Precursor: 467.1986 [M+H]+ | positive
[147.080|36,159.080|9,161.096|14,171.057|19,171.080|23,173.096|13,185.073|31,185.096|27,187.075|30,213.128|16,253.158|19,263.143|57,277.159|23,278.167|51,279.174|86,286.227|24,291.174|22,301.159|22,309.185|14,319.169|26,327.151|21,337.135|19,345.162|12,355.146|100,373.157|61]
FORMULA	C25H32ClFO5
CLASS	Lipids and lipid-like molecules > Steroids and steroid derivatives > Pregnane steroids
SMILES	CCC(=O)OC1(C(=O)CCl)C(C)CC2C3CCC4=CC(=O)C=CC4(C)C3(F)C(O)CC21C
NAME	Clobetasol propionate
INSTRUMENT	Orbitrap ID-X
COLLISION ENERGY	NCE 15
